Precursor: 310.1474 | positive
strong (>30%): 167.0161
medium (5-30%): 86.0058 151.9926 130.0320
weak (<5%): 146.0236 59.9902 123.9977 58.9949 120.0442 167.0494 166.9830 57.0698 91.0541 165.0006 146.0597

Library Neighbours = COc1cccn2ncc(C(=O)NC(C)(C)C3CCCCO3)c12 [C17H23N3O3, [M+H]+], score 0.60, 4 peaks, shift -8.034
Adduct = [M+H]+
Neutral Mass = 309.1399
Formula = C16H23NO3S
Smiles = CCCCOc1ccc(C(=S)N2CCOCC2)cc1OC
Instrument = Orbitrap ID-X
Collision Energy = NCE 60%
